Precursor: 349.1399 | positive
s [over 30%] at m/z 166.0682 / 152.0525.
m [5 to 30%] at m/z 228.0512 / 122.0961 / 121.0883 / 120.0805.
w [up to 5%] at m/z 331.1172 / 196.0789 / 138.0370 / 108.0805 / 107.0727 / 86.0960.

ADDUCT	[M+H]+
NEUTRAL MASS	348.1330
CANDIDATE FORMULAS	C13H17ClN10 (0.0 ppm), C18H24N2OS2 (-1.1 ppm), C13H24F4N2S2 (+2.6 ppm), C20H25ClOS (+3.3 ppm), C12H21ClN6O4 (+3.9 ppm); 42 CHNOPSFCl formulas within 5 ppm
FORMULA	C18H24N2OS2
FRAGMENTS	166.0682 C9H12NS+; 152.0525 C8H10NS+; 122.0961 C8H12N+; 121.0883 C8H11N+; 120.0805 C8H10N+
NAME	4-{[({[4-(dimethylamino)phenyl]sulfanyl}methoxy)methyl]sulfanyl}-N,N-dimethylaniline
SMILES	CN(C)c1ccc(SCOCSc2ccc(N(C)C)cc2)cc1
INSTRUMENT	Orbitrap ID-X
COLLISION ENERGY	stepped or merged NCE 15/20/60
